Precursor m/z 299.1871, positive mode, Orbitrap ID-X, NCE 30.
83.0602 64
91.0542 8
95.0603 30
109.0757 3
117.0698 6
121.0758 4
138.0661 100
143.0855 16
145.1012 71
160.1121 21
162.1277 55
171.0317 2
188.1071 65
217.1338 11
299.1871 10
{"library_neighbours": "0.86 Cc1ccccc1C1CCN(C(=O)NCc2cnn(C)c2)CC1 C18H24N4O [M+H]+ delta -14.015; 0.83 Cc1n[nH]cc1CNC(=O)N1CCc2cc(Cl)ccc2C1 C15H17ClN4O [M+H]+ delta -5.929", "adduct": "[M+H]+", "neutral_mass": "298.1794", "formula": "C17H22N4O", "fragments": "188.1071 C12H14NO+, 162.1277 C11H16N+, 160.1121 C11H14N+, 145.1012 C11H13+, 143.0855 C11H11+, 138.0661 C6H8N3O+, 95.0603 C5H7N2+, 83.0602 C4H7N2+", "groups": "urea; benzene ring; pyrrolidine; pyrazole", "smiles": "C1C(Cc2ccccc2)CCN1C(=O)NCc1ccnn1C", "name": "3-benzyl-N-[(1-methyl-1H-pyrazol-5-yl)methyl]pyrrolidine-1-carboxamide"}
